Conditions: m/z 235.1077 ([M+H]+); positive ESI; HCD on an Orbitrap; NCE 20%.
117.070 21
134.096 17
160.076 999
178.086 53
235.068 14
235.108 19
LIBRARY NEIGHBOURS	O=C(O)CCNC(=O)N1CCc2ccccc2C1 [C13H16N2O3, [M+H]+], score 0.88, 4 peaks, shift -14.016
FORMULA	C12H14N2O3
SMILES	O=C(O)CNC(=O)N1CCc2ccccc2C1
